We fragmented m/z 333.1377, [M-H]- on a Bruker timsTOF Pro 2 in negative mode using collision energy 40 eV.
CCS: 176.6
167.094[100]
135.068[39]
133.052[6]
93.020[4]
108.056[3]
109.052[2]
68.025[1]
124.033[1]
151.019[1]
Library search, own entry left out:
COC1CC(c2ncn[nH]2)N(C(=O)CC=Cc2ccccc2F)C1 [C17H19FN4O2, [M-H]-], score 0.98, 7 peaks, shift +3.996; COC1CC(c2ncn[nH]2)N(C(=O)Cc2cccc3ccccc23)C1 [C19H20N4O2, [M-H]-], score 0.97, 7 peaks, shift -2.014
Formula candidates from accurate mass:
C13H26ClF3N2S (-2.3 ppm), C16H19FN4O3 (+2.6 ppm), C10H21F3N4O5 (-4.3 ppm), C9H24FN4O6P (+9.7 ppm); 56 CHNOPSFCl formulas within 10 ppm
Give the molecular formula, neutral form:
C16H19FN4O3
Name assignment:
2-(5-fluoro-2-methoxyphenyl)-1-[(2S,4R)-4-methoxy-2-(1H-1,2,4-triazol-5-yl)pyrrolidin-1-yl]ethan-1-one
Structure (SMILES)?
O(C)C1CC(c2ncn[nH]2)N(C(=O)Cc2cc(F)ccc2OC)C1
